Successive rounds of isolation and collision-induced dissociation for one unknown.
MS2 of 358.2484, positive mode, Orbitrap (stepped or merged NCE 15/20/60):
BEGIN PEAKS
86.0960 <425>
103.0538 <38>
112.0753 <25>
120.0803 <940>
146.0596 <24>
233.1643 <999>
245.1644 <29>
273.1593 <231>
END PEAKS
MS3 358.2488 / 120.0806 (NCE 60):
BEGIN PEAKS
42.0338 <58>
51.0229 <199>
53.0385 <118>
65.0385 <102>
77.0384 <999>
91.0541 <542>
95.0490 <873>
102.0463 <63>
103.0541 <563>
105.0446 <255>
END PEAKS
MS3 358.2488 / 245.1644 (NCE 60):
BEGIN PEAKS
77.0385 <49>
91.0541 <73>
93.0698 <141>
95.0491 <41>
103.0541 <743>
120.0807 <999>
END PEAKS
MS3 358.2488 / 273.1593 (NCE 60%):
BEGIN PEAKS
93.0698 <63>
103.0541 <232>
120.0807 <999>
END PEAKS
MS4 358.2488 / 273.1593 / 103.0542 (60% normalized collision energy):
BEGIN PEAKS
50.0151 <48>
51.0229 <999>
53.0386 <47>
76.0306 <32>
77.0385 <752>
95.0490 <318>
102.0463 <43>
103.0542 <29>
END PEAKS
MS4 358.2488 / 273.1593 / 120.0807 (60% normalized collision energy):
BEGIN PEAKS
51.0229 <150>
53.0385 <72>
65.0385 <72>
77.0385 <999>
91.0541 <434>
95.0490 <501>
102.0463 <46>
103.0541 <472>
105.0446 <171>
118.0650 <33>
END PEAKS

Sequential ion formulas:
C21H32N3O2+, minus C13H22N2O2 gives C8H10N+
C21H32N3O2+, minus C6H11NO gives C15H21N2O+
C21H32N3O2+, minus C5H11N gives C16H21N2O2+, minus C8H14N2O2 gives C8H7+
C21H32N3O2+, minus C5H11N gives C16H21N2O2+, minus C8H11NO2 gives C8H10N+
Ionized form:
[M+H]+
Formula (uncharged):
C21H31N3O2
Any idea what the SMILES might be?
O=C(NC1CCCCC1)NC(Cc1ccccc1)C(=O)N1CCCCC1
